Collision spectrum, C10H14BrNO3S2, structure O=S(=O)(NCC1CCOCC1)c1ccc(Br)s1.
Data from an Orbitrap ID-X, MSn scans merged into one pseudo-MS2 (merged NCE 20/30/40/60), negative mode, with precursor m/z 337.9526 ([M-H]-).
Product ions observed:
x:78.9184 | ab:17.5
x:79.9726 | ab:10.5
x:80.9803 | ab:100.0
x:94.9835 | ab:14.2
x:258.0257 | ab:40.5
x:337.9520 | ab:33.2
